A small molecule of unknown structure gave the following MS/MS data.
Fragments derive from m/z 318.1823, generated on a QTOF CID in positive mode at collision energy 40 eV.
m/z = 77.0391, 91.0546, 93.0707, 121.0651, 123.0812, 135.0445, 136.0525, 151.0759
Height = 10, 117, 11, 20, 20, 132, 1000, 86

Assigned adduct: [M+H]+. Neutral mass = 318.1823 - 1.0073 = 317.1750 Da.
Accurate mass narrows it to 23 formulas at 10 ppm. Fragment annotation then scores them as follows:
C10H23N9OS +1.2 ppm, 100%
C17H23N3O3 +3.4 ppm, 100%
C12H24ClN7O +6.1 ppm, 100%
Tied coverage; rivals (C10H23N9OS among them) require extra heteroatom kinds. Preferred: C17H23N3O3, +3.4 ppm, RDBE 8.
Key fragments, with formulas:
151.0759 C9H11O2+, loss of C8H13N3O
136.0525 C6H6N3O+, loss of C11H18O2
135.0445 C8H7O2+, loss of C9H17N3O
91.0546 C7H7+, loss of C10H17N3O3; benzyl/tropylium
The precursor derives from N-{1-[(2,3-dimethoxyphenyl)methyl]-1H-pyrazol-5-yl}-3-methylbutanamide (C17H23N3O3), SMILES COc1cccc(Cn2nccc2NC(=O)CC(C)C)c1OC.
